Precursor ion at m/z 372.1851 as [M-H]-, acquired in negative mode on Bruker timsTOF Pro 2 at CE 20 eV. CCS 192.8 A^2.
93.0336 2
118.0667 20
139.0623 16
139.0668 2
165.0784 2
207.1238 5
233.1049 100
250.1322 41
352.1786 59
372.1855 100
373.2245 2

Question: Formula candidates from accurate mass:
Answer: C18H31NO5S (+0.2 ppm), C10H26F2N9O2P (+2.3 ppm), C19H24FN5O2 (+2.6 ppm), C14H33ClN3O4P (+7.1 ppm), C12H29FN5O5P (+9.0 ppm); 53 CHNOPSFCl formulas within 10 ppm
Question: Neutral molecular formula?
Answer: C19H24FN5O2
Question: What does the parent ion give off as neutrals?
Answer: FH (hydrogen fluoride) to 352.1786
Question: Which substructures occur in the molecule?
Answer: amide, benzene ring, piperidine, aryl fluoride
Question: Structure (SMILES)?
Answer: CC(C(=O)N1CCC(C(=O)NCCc2ccccc2F)CC1)n1cncn1
